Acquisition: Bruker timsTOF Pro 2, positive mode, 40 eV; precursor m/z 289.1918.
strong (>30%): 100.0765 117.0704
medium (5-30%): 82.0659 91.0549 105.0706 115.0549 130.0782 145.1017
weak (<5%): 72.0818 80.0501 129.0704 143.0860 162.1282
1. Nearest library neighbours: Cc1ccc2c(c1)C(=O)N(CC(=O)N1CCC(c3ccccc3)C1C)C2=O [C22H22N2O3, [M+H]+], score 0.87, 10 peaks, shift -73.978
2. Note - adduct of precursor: [M+H]+
3. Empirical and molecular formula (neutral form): C17H24N2O2
4. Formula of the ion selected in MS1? C17H25N2O2+
5. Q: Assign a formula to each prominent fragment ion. 145.1017 C11H13+; 117.0704 C9H9+; 115.0549 C9H7+; 100.0765 C5H10NO+; 82.0659 C5H8N+
6. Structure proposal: c1(C)ccccc1C1(CNC(=O)C2NCCOC2C)CC1
